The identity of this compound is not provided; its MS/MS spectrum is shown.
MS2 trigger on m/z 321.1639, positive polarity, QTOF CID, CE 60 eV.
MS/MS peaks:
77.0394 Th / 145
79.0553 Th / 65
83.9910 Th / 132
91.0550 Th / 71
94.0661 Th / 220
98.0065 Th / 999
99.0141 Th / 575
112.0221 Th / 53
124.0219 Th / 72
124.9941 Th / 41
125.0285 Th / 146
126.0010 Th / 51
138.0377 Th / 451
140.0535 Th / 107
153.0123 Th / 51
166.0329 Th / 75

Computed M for [M+H]+: 321.1639 - 1.0073 = 320.1566
Candidate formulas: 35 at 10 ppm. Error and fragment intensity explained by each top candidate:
C17H24N2O2S +2.4 ppm, 81%
C12H25ClN6S +5.1 ppm, 77%
C10H21FN8OS +7.2 ppm, 81%
Tied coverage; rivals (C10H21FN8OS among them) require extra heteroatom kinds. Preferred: C17H24N2O2S, +2.4 ppm, RDBE 7.
Key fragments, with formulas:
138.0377 C7H8NS+, loss of C10H17NO2
125.0285 C6H7NS+, loss of C11H18NO2
99.0141 C4H5NS+, loss of C13H20NO2
98.0065 C4H4NS+, loss of C13H21NO2
94.0661 C6H8N+, loss of C11H17NO2S
83.9910 C3H2NS+, loss of C14H23NO2
77.0394 C6H5+, loss of C11H20N2O2S
Correct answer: O=C(NCCC1CCC2(CCC2)O1)c1cnc(CC2CC2)s1 with formula C17H24N2O2S
